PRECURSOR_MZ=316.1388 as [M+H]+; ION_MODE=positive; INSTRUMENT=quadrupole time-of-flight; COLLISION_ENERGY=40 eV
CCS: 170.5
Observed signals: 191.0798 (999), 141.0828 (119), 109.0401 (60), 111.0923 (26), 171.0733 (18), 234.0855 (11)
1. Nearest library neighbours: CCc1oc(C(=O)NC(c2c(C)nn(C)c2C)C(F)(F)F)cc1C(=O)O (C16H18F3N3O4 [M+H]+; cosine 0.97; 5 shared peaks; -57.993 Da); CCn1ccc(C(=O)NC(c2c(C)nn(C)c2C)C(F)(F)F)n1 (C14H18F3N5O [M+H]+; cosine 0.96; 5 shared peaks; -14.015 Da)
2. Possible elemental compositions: C13H16F3N5O (+2.6 ppm), C12H21ClF3N3O (-3.2 ppm), C10H20F3N5OS (-8.1 ppm); 35 CHNOPSFCl formulas within 10 ppm
3. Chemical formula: C13H16F3N5O
4. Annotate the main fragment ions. 191.0798 C8H10F3N2+; 109.0401 C5H5N2O+
5. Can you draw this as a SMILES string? Cc1cc(C(=O)NC(c2c(C)nn(C)c2C)C(F)(F)F)[nH]n1
